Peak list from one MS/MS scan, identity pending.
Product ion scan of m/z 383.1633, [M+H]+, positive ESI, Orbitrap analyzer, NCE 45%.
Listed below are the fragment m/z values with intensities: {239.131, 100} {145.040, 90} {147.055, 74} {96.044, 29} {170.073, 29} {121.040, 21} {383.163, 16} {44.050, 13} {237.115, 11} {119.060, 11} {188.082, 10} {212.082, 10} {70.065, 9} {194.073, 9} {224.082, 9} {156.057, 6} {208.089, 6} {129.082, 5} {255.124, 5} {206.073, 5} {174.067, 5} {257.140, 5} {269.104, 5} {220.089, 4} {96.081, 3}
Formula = C19H19FN6O2
Rdbe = 13
Smiles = c1(N2CC3CN(c4cc(=O)n5ccccc5n4)CC3C2)nc(C)c(F)c(=O)[nH]1
